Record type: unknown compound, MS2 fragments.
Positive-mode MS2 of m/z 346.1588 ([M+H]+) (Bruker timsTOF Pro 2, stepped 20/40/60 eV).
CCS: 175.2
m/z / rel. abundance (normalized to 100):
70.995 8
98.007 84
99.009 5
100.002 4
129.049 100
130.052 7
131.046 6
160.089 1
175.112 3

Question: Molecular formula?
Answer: C18H23N3O2S
Question: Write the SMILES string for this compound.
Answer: COc1ccc2c(c1)CCCC2CNC(=O)N(C)Cc1cscn1
Question: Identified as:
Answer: 1-[(6-methoxy-1,2,3,4-tetrahydronaphthalen-1-yl)methyl]-3-methyl-3-[(1,3-thiazol-4-yl)methyl]urea
